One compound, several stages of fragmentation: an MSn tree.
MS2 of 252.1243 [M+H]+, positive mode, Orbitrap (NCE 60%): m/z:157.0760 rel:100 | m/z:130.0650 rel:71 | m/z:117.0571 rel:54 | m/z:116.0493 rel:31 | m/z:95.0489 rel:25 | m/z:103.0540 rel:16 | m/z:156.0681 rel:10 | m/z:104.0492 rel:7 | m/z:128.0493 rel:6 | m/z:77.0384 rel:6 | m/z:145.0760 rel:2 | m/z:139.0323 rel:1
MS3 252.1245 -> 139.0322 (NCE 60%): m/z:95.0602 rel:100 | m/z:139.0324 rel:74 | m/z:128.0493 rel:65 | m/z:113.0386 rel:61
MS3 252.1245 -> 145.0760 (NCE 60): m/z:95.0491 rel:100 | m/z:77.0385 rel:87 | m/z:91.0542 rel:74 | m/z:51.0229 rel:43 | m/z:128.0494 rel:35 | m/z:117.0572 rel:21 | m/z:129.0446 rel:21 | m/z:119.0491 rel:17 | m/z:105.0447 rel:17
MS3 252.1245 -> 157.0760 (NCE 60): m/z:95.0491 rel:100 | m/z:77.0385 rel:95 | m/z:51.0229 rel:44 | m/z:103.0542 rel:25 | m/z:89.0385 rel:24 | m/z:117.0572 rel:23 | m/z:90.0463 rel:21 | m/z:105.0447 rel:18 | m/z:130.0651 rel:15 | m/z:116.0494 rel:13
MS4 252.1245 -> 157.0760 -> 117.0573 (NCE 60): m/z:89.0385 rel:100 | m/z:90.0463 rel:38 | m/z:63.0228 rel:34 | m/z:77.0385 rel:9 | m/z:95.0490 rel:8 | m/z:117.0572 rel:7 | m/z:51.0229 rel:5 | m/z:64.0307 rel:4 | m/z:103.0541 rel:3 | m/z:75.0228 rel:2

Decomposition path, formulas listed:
C14H14N5+ -(C5H5N3)-> C9H9N2+
C14H14N5+ -(C4H5N3)-> C10H9N2+ -(C2H2N)-> C8H7N+
Which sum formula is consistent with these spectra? C14H13N5. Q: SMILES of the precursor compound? c1ccc(-n2ccc(CNc3cnccn3)n2)cc1.
